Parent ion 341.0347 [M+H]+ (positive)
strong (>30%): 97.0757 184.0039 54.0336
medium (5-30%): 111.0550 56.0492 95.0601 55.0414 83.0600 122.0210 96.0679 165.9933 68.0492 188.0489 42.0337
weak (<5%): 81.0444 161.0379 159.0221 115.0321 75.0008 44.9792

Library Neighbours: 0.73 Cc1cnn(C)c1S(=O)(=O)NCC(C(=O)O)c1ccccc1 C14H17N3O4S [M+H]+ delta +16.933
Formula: C10H11F3N4O2S2
Fragments: 188.0489 C6H10N3O2S+; 165.9933 C5H3F3NS+; 161.0379 C5H9N2O2S+; 97.0757 C5H9N2+; 96.0679 C5H8N2+; 95.0601 C5H7N2+; 83.0600 C4H7N2+; 81.0444 C4H5N2+
Smiles: Cc1cnn(C)c1S(=O)(=O)NCc1nc(C(F)(F)F)cs1
Instrument: Orbitrap ID-X
Collision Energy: 60% (normalized)
